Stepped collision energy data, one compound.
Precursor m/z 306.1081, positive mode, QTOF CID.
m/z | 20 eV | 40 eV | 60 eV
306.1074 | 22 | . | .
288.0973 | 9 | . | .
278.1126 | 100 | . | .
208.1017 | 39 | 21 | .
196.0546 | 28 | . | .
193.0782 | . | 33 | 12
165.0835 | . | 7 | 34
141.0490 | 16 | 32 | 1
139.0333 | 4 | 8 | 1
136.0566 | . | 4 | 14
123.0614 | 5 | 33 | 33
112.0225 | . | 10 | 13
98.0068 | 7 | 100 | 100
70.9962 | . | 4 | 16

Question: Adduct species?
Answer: [M+H]+
Question: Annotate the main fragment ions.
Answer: 278.1126 C14H17FN3S+; 208.1017 C11H13FN2O+; 196.0546 C8H10N3OS+; 193.0782 C10H10FN2O+; 165.0835 C9H10FN2+; 136.0566 C8H7FN+; 123.0614 C8H8F+
Question: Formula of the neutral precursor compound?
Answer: C15H16FN3OS
Question: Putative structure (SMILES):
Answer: Cc1cc(F)ccc1C1C(=O)NCCN1Cc1cscn1
